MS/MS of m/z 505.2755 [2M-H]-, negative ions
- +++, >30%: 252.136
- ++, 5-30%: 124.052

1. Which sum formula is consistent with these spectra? C12H19N3O3
2. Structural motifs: carboxylic acid, amide, pyrazole
3. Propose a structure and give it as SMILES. CCC(CC)(CNC(=O)c1cc(C)[nH]n1)C(=O)O
4. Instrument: Bruker timsTOF Pro 2
5. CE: 40 eV
6. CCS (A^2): 219.9
